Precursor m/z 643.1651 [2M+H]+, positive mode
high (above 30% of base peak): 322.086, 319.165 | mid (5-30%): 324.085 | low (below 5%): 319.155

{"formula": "C14H15N3O4S", "precursor_ion": "C28H31N6O8S2+", "instrument": "Bruker timsTOF Pro 2", "collision_energy": "20 eV", "ccs": "237.5"}
